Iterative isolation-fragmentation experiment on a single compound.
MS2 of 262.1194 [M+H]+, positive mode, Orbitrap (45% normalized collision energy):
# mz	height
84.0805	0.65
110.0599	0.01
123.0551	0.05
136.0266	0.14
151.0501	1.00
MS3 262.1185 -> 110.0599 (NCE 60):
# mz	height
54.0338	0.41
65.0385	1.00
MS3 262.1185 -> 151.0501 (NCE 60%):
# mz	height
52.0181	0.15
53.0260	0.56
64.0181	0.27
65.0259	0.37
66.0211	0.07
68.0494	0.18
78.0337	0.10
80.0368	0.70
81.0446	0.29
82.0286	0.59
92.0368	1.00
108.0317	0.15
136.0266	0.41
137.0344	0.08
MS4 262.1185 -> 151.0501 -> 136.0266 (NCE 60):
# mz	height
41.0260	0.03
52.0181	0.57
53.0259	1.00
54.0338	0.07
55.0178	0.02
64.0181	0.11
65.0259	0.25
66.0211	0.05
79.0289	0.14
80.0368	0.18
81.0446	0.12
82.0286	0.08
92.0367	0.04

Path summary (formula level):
C13H16N3O3+ -(C7H8N2O2)-> C6H8NO+
C13H16N3O3+ -(C6H9NO)-> C7H7N2O2+ -(CH3)-> C6H4N2O2+
- Which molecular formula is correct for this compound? C13H15N3O3
- Please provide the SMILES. c1ccnc(OC)c1N1C(=O)N2CCCC2(C)C1=O
